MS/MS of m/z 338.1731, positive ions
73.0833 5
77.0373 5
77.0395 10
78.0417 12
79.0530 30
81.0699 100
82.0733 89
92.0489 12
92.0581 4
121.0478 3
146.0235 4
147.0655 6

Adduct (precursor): [M+Na]+. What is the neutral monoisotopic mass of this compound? 315.1834. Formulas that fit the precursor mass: C11H27ClFN5O2 (+0.5 ppm), C19H25NO3 (+1.4 ppm), C13H27F2NO5 (-5.9 ppm), C17H24F3NO (+9.1 ppm), C16H29NO3S (-9.3 ppm); 18 CHNOPSFCl formulas within 10 ppm. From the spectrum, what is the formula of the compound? C19H25NO3. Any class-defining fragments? 77.0395 = phenyl. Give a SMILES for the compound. CCOC(=O)C1(Cc2ccccc2)CCCN1C(=O)C1CC1C. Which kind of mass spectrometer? Bruker timsTOF Pro 2. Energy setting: 60 eV. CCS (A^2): 175.3.
